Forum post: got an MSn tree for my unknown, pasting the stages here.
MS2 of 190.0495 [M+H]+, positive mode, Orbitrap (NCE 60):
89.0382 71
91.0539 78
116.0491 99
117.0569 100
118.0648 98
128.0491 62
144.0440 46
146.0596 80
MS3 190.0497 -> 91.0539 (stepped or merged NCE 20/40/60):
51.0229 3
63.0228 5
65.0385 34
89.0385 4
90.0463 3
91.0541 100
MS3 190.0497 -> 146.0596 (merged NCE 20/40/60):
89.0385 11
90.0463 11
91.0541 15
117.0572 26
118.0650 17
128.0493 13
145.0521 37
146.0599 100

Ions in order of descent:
C10H8NO3+ -(CO2)-> C9H8NO+
formula: C10H7NO3
smiles: O=C(O)c1cccc(-c2cnco2)c1
name: 3-(1,3-oxazol-5-yl)benzoic Acid
